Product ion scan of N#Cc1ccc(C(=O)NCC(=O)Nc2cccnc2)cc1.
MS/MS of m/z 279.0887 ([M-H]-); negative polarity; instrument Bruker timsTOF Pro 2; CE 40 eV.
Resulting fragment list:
93.047 96
102.036 100
114.036 4
141.046 70
148.051 5
157.041 3
185.036 7
CCS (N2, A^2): 166.1
